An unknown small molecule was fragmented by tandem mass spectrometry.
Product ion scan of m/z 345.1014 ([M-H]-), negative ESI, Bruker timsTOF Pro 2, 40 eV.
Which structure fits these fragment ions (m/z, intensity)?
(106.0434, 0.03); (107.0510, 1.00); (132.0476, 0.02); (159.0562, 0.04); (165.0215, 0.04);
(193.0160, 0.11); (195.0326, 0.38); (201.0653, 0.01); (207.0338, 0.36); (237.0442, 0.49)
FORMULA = C18H19ClN2O3
SMILES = CC(=O)Nc1ccc(Cl)c(C(=O)NCCOc2ccc(C)cc2)c1
NAME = 2-chloro-5-acetamido-N-[2-(4-methylphenoxy)ethyl]benzamide
